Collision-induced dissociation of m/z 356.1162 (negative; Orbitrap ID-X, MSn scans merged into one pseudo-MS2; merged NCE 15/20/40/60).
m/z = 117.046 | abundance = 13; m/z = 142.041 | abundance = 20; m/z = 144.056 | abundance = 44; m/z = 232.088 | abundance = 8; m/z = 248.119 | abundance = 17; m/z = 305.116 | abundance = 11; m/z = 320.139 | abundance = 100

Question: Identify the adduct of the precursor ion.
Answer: [M+Cl]-
Question: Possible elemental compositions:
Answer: C14H20ClN7 (-0.2 ppm), C19H19N3O2 (-2.9 ppm), C12H24N3O5P (+4.5 ppm), C17H18F3N3 (+4.7 ppm); 17 CHNOPSFCl formulas within 5 ppm
Question: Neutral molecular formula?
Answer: C19H19N3O2
Question: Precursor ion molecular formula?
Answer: C19H19ClN3O2-
Question: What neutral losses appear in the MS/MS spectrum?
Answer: ClH (hydrogen chloride) to 320.139
Question: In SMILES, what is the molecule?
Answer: CCOC(=O)c1nc(NC(C)c2ccccc2)c2ccccc2n1
